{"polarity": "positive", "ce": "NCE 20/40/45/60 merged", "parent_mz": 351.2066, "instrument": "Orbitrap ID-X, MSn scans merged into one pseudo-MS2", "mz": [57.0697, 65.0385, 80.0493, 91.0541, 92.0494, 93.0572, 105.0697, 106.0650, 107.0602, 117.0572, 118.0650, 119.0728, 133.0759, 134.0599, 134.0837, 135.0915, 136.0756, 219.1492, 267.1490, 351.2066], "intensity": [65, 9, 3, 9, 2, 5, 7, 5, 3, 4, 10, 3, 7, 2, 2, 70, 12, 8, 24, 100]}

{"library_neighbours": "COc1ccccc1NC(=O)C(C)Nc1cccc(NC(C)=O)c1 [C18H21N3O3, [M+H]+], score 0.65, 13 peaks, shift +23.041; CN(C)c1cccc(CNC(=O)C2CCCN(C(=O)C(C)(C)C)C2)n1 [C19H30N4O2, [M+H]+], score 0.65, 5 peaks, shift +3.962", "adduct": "[M+H]+", "formula": "C22H26N2O2", "fragments": "267.1490 C17H19N2O+, 136.0756 C8H10NO+, 135.0915 C8H11N2+, 118.0650 C8H8N+, 57.0697 C4H9+", "smiles": "Cc1cccc(CC(=O)Nc2ccc3c(c2)N(C(=O)C(C)(C)C)CC3)c1"}
